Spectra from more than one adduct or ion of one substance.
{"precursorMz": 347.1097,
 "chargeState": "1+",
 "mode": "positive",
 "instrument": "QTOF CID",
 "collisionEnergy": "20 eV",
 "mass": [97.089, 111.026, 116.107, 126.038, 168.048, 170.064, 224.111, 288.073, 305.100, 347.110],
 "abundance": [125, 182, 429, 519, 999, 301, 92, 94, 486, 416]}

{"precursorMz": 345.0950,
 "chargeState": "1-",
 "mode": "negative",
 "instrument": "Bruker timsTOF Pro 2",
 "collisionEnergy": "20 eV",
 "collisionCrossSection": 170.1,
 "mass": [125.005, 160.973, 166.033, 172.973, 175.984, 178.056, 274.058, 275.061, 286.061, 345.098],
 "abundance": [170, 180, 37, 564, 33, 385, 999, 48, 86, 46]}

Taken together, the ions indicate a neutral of 346.1024 from 347.1097 as [M+H]+, 346.1023 from 345.0950 as [M-H]-.
- Empirical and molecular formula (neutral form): C14H22N2O4S2
- Fragmentation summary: from the [M+H]+ precursor, 305.100 C12H21N2O3S2+; 170.064 C8H12NOS+; 168.048 C8H10NOS+; 126.038 C6H8NS+; 116.107 C6H14NO+
- In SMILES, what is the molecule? CC(=O)NCCc1ccc(S(=O)(=O)N2CC(C)C(CO)C2)s1
